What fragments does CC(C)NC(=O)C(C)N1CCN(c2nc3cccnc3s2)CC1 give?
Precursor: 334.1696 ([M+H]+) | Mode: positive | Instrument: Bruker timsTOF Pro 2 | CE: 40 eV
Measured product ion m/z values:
+++ (above 30% of base peak) | 96.0817 [C6H10N+] 178.0445 [C8H8N3S+] 204.0602 [C10H10N3S+] 247.1017 [C12H15N4S+]
++ (5-30%) | 70.0656 [C4H8N+] 180.0406 206.0564
+ (below 5%) | 79.0544 [C6H7+] 94.0660 [C6H8N+] 137.0180 [C6H5N2S+] 151.0336 152.0291 [C6H6N3S+] 218.0638 249.1003
